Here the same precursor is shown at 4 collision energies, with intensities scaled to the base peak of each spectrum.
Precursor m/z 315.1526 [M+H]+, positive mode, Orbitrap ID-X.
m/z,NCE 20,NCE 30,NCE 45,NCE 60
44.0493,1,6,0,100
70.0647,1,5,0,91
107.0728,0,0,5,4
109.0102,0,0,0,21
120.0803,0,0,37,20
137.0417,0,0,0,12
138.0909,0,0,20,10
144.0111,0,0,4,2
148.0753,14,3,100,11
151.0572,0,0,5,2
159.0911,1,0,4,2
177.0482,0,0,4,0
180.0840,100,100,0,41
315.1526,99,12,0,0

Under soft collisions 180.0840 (C10H14NS+) leads; under hard collisions 44.0493 (C2H6N+) leads.
Question: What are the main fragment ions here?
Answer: 180.0840 C10H14NS+, 148.0753 C9H10NO+, 137.0417 C8H9S+, 120.0803 C8H10N+, 109.0102 C6H5S+, 70.0647 C4H8N+, 44.0493 C2H6N+
Question: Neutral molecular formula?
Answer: C18H22N2OS
Question: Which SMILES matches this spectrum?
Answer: Cc1ccccc1NC(=O)CN1CCC(c2cccs2)CC1
